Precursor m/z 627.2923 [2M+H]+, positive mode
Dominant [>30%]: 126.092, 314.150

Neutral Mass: 313.1426
Formula: C17H19N3O3
Fragments: 314.150 C17H20N3O3+, 126.092 C7H12NO+
Rdbe: 10
Smiles: O=C(OCCN1CCCCC1=O)c1c[nH]nc1-c1ccccc1
Instrument: Bruker timsTOF Pro 2
Collision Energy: 20 eV
Ccs: 235.4
